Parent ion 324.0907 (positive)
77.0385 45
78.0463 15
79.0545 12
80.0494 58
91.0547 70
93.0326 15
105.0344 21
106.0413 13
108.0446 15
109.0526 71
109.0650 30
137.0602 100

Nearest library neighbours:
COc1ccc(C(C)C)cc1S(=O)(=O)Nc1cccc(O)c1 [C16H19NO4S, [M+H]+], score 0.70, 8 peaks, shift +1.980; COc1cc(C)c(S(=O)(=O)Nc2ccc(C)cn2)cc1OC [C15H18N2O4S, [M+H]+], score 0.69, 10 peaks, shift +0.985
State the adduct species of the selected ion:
[M+H]+
Neutral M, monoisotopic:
323.0827
Composition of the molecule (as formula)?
C15H17NO5S
Q: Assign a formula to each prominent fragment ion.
137.0602 C8H9O2+; 109.0650 C7H9O+; 109.0526 C6H7NO+; 108.0446 C6H6NO+; 105.0344 C7H5O+; 91.0547 C7H7+; 80.0494 C5H6N+; 77.0385 C6H5+
Which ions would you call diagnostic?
77.0385 = phenyl
Predicted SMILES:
c1c(OC)c(C)cc(OC)c1S(=O)(=O)Nc1ccccc1O
Instrument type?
Bruker timsTOF Pro 2
Collision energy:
60 eV
Collision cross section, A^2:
173.4
